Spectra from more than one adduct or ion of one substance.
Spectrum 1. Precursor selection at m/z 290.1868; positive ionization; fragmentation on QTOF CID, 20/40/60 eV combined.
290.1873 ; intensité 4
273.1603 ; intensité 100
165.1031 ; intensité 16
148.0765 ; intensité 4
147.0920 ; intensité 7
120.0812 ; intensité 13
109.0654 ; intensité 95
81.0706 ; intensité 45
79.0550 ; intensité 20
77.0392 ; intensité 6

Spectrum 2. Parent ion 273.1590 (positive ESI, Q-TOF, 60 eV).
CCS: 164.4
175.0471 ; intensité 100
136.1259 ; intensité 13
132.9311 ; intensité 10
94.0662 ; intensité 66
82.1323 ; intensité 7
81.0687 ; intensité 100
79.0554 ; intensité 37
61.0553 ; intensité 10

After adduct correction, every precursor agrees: 289.1795 from 290.1868 as [M+H]+, 289.1783 from 273.1590 as [M+H-NH3]+.
FORMULA: C16H23N3O2
FRAGMENTS: from the [M+H-NH3]+ precursor, 94.0662 C6H8N+, 81.0687 C6H9+, 79.0554 C6H7+
NAME: N-(2-carbamoylcyclohexyl)-5-(propan-2-yl)pyridine-2-carboxamide
SMILES: O=C(N)C1CCCCC1NC(=O)c1ccc(C(C)C)cn1
